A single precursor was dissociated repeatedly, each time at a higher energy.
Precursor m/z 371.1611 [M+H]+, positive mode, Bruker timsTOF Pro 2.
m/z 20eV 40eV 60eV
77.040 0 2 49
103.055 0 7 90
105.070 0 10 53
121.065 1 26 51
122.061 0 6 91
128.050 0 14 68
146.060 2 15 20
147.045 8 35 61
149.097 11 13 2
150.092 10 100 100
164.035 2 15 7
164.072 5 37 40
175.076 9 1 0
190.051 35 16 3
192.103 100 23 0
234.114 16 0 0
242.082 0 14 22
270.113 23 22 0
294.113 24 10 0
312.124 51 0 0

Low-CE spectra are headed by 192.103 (C11H14NO2+); high-CE spectra are headed by 150.092 (C9H12NO+).
{"fragments": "312.124 C18H18NO4+; 294.113 C18H16NO3+; 270.113 C16H16NO3+; 234.114 C13H16NO3+; 192.103 C11H14NO2+; 190.051 C10H8NO3+; 164.072 C9H10NO2+; 164.035 C8H6NO3+", "formula": "C20H22N2O5", "name": "4-[3-acetamido-3-(2-ethoxyphenyl)propanamido]benzoic acid", "smiles": "O=C(O)c1ccc(NC(=O)CC(NC(C)=O)c2ccccc2OCC)cc1"}
